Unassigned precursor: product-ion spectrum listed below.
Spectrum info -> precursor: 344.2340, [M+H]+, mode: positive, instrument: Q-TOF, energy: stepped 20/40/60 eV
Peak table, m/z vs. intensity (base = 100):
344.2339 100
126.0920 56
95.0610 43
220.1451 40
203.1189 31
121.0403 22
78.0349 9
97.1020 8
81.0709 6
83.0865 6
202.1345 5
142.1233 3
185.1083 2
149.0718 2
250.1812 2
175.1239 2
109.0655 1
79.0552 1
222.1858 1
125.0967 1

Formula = C20H29N3O2
Smiles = O=C(CC1CCCCC1)NC1CCC(C(=O)Nc2cccnc2)CC1
